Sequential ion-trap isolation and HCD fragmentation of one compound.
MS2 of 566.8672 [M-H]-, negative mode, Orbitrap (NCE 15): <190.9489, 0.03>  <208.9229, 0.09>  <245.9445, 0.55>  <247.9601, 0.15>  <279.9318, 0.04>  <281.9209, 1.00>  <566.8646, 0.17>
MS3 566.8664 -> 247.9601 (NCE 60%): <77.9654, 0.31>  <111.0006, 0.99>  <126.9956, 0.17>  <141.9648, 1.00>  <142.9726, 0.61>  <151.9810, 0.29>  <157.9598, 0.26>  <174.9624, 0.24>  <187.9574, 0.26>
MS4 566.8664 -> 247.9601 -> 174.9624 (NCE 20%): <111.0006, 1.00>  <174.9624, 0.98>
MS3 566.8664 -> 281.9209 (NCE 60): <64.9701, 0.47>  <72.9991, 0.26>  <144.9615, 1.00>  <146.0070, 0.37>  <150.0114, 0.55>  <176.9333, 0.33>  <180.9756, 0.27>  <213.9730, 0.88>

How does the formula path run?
C16H15Cl4N2O4S4- -(C8H8Cl3NO2S2)-> C8H7ClNO2S2- -(C2H3NS)-> C6H4ClO2S-
C16H15Cl4N2O4S4- -(C8H9Cl2NO2S2)-> C8H6Cl2NO2S2-
Formula	C16H16Cl4N2O4S4
Class	Benzenoids > Benzene and substituted derivatives > Benzenesulfonamides
Smiles	O=S(=O)(NCCSSCCNS(=O)(=O)c1cc(Cl)ccc1Cl)c1cc(Cl)ccc1Cl
Name	KC7f2
